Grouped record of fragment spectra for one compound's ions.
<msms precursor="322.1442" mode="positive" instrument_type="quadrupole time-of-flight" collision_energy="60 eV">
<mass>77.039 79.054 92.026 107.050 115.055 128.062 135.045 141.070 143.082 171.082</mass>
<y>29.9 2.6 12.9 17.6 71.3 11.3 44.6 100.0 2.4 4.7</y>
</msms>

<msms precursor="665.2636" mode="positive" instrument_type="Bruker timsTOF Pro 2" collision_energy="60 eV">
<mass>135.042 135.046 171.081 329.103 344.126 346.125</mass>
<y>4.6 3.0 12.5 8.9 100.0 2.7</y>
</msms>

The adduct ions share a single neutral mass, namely 321.1369 from 322.1442 as [M+H]+, 321.1372 from 665.2636 as [2M+Na]+.
- Formula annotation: C20H19NO3
- Which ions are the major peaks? from the [M+H]+ precursor, 141.070 C11H9+, 135.045 C8H7O2+, 115.055 C9H7+, 107.050 C7H7O+, 77.039 C6H5+
- Structure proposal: COc1ccc(C(=O)NCc2c(OC)ccc3ccccc23)cc1
- Name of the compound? 4-methoxy-N-[(2-methoxynaphthalen-1-yl)methyl]benzamide
